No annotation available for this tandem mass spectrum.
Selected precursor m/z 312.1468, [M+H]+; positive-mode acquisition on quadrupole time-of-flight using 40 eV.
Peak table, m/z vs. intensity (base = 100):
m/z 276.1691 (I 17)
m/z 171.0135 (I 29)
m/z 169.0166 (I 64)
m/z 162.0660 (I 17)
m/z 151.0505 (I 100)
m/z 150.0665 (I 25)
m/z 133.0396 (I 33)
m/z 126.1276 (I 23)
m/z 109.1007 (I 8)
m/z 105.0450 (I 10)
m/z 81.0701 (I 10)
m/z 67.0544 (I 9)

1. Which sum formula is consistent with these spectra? C15H22ClN3O2
2. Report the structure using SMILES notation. Cc1c(Cl)cncc1NC(=O)N1CCCC(CCO)CC1
